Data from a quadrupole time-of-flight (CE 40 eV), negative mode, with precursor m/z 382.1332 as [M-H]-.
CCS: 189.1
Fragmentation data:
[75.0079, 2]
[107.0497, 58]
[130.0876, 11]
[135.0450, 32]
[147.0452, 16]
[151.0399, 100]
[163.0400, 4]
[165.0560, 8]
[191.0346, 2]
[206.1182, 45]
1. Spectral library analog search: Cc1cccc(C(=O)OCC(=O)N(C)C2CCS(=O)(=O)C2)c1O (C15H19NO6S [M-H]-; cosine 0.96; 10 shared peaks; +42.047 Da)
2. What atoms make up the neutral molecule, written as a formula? C18H25NO6S
3. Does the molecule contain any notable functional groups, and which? ester; amide; sulfone; phenol; benzene ring
4. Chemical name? [(1,1-dioxo-1lambda6-thiolan-3-yl)(2-methylpropyl)carbamoyl]methyl 2-hydroxy-5-methylbenzoate
5. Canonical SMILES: Cc1ccc(O)c(C(=O)OCC(=O)N(CC(C)C)C2CCS(=O)(=O)C2)c1
